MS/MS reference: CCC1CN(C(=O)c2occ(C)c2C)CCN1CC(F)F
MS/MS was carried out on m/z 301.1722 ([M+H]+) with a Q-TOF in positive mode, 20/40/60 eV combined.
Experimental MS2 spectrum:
123.045 (1000) C7H7O2+ | 230.100 (585) C11H14F2NO2+ | 301.173 (328) C15H23F2N2O2+ | 220.134 (146) C13H18NO2+ | 166.087 (86) C9H12NO2+ | 258.131 (42) C13H18F2NO2+ | 194.119 (30) C11H16NO2+ | 77.040 (21)
